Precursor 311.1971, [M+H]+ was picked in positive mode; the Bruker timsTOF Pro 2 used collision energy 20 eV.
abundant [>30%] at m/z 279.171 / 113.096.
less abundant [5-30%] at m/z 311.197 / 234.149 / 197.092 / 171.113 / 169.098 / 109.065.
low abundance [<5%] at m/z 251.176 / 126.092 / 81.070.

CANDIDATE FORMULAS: C16H26N2O4 (+1.8 ppm), C16H27ClN4 (-8.4 ppm), C11H24F2N6O2 (-9.9 ppm); 22 CHNOPSFCl formulas within 10 ppm
FORMULA: C16H26N2O4
FRAGMENTS: 279.171 C15H23N2O3+, 234.149 C14H20NO2+, 197.092 C9H13N2O3+, 171.113 C8H15N2O2+, 169.098 C8H13N2O2+, 113.096 C7H13O+, 109.065 C7H9O+, 81.070 C6H9+
NEUTRAL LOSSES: CH4O (methanol) to 279.171
GROUPS: amide, methoxy, pyrrolidine
NAME: (3aR,7aR)-2-(1-methoxycyclohexanecarbonyl)-octahydropyrano[3,4-c]pyrrole-7a-carboxamide
SMILES: C1CCCCC1(OC)C(=O)N1CC2COCCC2(C(N)=O)C1
